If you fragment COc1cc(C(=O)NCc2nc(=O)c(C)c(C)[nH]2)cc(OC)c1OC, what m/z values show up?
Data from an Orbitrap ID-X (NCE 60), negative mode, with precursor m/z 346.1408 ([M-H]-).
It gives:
strong (>30%): 123.0557 137.0236 150.0664
medium (5-30%): 41.9980 95.0133 109.0289 123.0082 125.9950 152.0469 153.0184 155.0343 180.0421 298.0828 301.0697 316.0948
